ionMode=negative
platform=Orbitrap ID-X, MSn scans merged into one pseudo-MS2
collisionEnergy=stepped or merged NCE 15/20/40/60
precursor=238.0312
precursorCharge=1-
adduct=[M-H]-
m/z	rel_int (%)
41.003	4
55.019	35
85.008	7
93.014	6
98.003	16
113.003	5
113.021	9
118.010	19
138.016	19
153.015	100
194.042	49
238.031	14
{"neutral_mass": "239.0394", "precursor_ion": "C11H6F2NO3-", "fragments": "194.042 C10H6F2NO-, 113.021 C6H3F2-, 93.014 C6H2F-", "neutral_losses": "CO2 (carbon dioxide) to 194.042", "formula": "C11H7F2NO3", "rdbe": "8", "groups": "carboxylic acid, benzene ring, aryl fluoride", "smiles": "O=C(O)Cc1coc(-c2ccc(F)c(F)c2)n1", "name": "2-[2-(3,4-difluorophenyl)-1,3-oxazol-4-yl]acetic acid"}
